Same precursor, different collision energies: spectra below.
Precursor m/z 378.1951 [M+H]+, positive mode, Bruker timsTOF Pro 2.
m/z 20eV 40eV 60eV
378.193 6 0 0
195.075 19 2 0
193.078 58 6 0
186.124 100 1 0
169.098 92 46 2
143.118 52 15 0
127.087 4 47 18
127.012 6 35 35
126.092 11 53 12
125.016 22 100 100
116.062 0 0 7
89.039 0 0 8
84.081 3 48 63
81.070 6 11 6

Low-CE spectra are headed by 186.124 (C8H16N3O2+); high-CE spectra are headed by 125.016 (C7H6Cl+).
Fragments	193.078 C12H14Cl+; 186.124 C8H16N3O2+; 169.098 C8H13N2O2+; 143.118 C7H15N2O+; 127.087 C6H11N2O+; 126.092 C7H12NO+; 125.016 C7H6Cl+; 84.081 C5H10N+
Formula	C20H28ClN3O2
Smiles	CC(=O)N1CCC(NC(=O)NC(c2cccc(Cl)c2)C2CCCC2)CC1
